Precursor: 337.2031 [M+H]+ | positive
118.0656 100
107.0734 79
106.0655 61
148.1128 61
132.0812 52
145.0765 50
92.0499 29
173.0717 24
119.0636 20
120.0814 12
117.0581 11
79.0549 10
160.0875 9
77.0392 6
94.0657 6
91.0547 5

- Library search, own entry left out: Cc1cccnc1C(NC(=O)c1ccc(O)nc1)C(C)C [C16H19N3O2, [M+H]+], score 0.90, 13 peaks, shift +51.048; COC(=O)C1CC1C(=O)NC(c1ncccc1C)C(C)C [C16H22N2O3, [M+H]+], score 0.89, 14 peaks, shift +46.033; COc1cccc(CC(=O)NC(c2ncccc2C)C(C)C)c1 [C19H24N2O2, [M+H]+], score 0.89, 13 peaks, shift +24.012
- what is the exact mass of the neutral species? 336.1950
- Which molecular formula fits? C20H24N4O
- What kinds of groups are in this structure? secondary amine, pyridine, pyrimidine
- Report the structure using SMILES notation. Cc1cccnc1C(NCc1cc(=O)n2cccc(C)c2n1)C(C)C
- Instrument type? Bruker timsTOF Pro 2
- CE: 60 eV
- CCS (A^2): 182.2
